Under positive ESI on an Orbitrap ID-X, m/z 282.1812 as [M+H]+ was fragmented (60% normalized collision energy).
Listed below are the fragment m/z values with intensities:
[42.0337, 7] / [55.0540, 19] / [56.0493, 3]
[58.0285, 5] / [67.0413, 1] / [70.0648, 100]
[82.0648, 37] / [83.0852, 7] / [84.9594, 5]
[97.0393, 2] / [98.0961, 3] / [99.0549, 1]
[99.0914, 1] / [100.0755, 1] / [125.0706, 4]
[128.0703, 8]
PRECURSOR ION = C14H24N3O3+
FORMULA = C14H23N3O3
RDBE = 5
SMILES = C1(NC(=O)N2CCC3(CC2)NC(=O)CO3)CCCCC1
